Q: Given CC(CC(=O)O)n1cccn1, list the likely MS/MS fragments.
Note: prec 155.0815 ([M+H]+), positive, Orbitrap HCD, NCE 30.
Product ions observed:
strong, 30-100%: 69.0332 [C4H5O+] 69.0442 [C3H5N2+]. medium, 5-30%: 43.0177 [C2H3O+] 45.0333 [C2H5O+] 87.0437 [C4H7O2+] 137.0706 [C7H9N2O+]. weak, 0-5%: 41.0384 [C3H5+] 95.0600 [C5H7N2+] 155.0812 [C7H11N2O2+].
